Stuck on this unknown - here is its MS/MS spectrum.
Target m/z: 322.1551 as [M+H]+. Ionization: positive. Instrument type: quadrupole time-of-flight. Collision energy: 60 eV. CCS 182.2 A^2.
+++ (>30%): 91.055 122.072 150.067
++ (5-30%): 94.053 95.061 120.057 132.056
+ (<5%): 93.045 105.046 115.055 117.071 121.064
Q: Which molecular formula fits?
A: C19H19N3O2
Q: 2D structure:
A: O=C1CN(C(=O)CC2CC(c3ccccc3)C2)c2ccncc2N1
